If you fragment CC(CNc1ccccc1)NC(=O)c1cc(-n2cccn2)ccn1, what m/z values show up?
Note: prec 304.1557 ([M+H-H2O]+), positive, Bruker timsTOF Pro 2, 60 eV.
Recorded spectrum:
77.0384 = 11 C6H5+
91.0545 = 16 C7H7+
92.0496 = 12 C6H6N+
93.0573 = 15 C6H7N+
106.0653 = 25 C7H8N+
118.0656 = 100 C8H8N+
132.0817 = 9 C9H10N+
134.0967 = 15 C9H12N+
